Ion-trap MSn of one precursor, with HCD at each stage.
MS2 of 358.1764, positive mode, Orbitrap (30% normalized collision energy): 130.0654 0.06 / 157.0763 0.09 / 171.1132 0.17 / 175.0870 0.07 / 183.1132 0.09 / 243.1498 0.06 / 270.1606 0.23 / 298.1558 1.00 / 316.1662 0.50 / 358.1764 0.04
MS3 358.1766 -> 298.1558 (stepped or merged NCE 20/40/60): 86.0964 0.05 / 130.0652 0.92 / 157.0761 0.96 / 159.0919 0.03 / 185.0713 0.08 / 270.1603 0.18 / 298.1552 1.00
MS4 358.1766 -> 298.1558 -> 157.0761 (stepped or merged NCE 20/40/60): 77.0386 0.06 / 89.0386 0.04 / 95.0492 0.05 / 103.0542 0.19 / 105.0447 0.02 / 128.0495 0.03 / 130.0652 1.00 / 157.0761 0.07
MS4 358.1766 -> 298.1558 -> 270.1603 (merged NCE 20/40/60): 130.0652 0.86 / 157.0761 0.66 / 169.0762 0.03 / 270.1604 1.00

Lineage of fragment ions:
C19H24N3O4+ -(C2H4O2)-> C17H20N3O2+ -(C7H11NO2)-> C10H9N2+
C19H24N3O4+ -(C2H4O2)-> C17H20N3O2+ -(CO)-> C16H20N3O+
{"adduct": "[M+H]+", "formula": "C19H23N3O4", "smiles": "CC(=O)N1c2ccccc2C2(O)CC3C(=O)NC(CC(C)C)C(=O)N3C12", "name": "Protubonine A"}
